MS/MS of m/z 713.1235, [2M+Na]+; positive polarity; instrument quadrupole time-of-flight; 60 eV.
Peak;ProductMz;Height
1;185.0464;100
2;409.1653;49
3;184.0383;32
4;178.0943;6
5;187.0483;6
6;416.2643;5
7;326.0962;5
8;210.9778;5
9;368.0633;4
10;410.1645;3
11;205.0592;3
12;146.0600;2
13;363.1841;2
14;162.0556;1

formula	C17H15NO5S
rdbe	11
smiles	O=C(O)c1cccc2c1N(S(=O)(=O)c1ccc3c(c1)CCO3)CC2
